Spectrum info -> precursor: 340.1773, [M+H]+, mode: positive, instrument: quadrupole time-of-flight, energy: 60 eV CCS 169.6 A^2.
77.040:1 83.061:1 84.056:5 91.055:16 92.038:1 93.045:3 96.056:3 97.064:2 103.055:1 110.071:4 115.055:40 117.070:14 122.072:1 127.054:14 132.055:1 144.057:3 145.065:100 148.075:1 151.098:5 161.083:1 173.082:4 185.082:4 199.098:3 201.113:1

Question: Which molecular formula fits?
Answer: C18H21N5O2
Question: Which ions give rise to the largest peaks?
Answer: 145.065 C10H9O+; 115.055 C9H7+; 91.055 C7H7+
Question: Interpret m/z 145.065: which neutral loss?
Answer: C8H13N5O
Question: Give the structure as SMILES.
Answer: O=C(NCc1oc2ccccc2c1C)C1Cn2c(C)nnc2CN1C
Question: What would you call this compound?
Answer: 3,7-dimethyl-N-[(3-methyl-1-benzofuran-2-yl)methyl]-5H,6H,7H,8H-[1,2,4]triazolo[4,3-a]pyrazine-6-carboxamide
